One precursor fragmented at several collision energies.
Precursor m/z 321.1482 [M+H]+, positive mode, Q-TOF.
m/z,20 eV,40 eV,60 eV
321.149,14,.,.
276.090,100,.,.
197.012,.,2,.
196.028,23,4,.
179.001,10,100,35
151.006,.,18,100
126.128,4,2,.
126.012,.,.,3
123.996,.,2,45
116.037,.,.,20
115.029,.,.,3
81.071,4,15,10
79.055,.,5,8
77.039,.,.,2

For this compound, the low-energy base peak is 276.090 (C14H15ClN3O+) and the high-energy base peak is 151.006 (C7H4ClN2+).
Peak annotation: 276.090 C14H15ClN3O+, 196.028 C8H7ClN3O+, 179.001 C8H4ClN2O+, 151.006 C7H4ClN2+, 116.037 C7H4N2+, 81.071 C6H9+. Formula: C16H21ClN4O. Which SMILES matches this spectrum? CN(C)C1CCC(NC(=O)c2ncc3cc(Cl)ccn23)CC1.
